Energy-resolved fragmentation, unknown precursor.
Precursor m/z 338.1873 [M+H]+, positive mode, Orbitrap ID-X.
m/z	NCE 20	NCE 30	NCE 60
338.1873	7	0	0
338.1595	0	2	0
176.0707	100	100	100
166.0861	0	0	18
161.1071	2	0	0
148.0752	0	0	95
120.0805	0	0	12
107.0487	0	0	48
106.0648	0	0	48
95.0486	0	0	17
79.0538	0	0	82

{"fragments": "176.0707 C10H10NO2+; 148.0752 C9H10NO+; 120.0805 C8H10N+; 106.0648 C7H8N+; 79.0538 C6H7+", "formula": "C20H23N3O2", "smiles": "CC(=O)Nc1cc(C(=O)N2CCN(c3ccccc3)CC2)ccc1C"}
